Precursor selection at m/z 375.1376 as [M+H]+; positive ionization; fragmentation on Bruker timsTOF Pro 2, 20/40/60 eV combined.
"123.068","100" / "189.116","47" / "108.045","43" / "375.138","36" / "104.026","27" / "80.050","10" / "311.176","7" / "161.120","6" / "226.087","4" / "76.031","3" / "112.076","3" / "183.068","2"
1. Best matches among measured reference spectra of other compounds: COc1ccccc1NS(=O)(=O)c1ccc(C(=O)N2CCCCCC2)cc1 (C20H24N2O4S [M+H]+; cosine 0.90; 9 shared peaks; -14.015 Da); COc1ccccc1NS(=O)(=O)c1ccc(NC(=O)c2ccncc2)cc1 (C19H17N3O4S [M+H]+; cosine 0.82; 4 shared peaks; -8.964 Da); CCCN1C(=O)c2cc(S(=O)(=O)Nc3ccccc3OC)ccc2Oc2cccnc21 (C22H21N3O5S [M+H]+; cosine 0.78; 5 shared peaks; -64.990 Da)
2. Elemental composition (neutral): C19H22N2O4S
3. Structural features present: amide; methoxy; aniline nitrogen; sulfonamide; benzene ring; piperidine
4. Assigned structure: COc1ccccc1NS(=O)(=O)c1ccc(C(=O)N2CCCCC2)cc1
